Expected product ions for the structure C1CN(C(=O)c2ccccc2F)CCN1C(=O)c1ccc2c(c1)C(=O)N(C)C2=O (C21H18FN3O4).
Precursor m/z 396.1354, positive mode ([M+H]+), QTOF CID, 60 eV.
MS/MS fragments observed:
Big peaks:
123.024,95.029,103.018
Mid-size peaks:
75.023,188.036,160.040,74.015
